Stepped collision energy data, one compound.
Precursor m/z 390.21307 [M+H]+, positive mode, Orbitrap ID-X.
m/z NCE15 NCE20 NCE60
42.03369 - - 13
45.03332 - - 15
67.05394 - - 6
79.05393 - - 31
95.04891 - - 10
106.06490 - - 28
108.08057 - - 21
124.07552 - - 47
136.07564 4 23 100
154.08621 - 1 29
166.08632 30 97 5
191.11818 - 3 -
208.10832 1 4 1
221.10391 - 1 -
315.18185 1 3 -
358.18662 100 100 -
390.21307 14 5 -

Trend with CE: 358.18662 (C18H24N5O3+) dominant early, 136.07564 (C8H10NO+) dominant late.
Can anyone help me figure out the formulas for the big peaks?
358.18662 C18H24N5O3+; 166.08632 C9H12NO2+; 154.08621 C8H12NO2+; 136.07564 C8H10NO+; 124.07552 C7H10NO+; 108.08057 C7H10N+; 106.06490 C7H8N+; 45.03332 C2H5O+
MolecularFormula:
C19H27N5O4
Predicted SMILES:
COCc1cnc(OC)c(CNC2CCN(c3cc(=O)n(C)c(=O)n3C)C2)c1
